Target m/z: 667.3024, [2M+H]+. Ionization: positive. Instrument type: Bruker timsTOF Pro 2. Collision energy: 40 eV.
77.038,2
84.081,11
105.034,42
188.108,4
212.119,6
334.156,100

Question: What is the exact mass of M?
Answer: 333.1477
Question: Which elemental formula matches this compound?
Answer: C20H19N3O2
Question: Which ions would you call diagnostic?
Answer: 105.034 = benzoyl; 84.081 = tetrahydropyridinium (piperidine type)
Question: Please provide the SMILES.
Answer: N#Cc1cccc(C(=O)NC2CCCN(C(=O)c3ccccc3)C2)c1
